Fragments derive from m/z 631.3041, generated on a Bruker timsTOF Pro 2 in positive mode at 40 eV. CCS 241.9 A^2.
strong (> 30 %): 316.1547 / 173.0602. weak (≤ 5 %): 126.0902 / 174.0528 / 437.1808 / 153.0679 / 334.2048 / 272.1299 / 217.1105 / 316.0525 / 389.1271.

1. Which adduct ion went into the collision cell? [2M+H]+
2. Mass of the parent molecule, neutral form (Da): 315.1471
3. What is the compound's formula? C18H21NO4
4. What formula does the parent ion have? C36H43N2O8+
5. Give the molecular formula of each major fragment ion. 316.1547 C18H22NO4+, 173.0602 C11H9O2+
6. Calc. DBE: 9
7. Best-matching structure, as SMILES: Cc1c(C(=O)N2CCOC3COCCC32)oc2c(C)cccc12
8. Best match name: rac-(4aR,8aR)-1-(3,7-dimethyl-1-benzofuran-2-carbonyl)-octahydropyrano[3,4-b][1,4]oxazine
